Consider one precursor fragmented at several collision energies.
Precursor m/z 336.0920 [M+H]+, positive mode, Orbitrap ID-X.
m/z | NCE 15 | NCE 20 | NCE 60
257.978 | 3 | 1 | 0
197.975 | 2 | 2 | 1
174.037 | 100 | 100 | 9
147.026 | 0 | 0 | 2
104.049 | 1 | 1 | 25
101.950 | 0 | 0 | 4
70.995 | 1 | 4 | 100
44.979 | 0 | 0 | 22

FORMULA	C17H13N5OS
SMILES	c1ccc(-c2nc(COc3cccc(-n4cnnn4)c3)cs2)cc1
